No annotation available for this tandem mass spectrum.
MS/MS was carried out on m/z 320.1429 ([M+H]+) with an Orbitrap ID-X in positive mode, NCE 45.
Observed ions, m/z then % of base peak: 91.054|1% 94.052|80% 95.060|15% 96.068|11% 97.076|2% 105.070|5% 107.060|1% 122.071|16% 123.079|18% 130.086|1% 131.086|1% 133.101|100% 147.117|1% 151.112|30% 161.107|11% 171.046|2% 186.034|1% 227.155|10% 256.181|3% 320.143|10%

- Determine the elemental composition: C16H21N3O2S
- What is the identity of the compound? 5-(2,3,5,6-TETRAMETHYLBENZENESULFONYL)-1H,4H,5H,6H,7H-IMIDAZO[4,5-C]PYRIDINE
- Any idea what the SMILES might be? Cc1cc(C)c(C)c(S(=O)(=O)N2CCc3nc[nH]c3C2)c1C
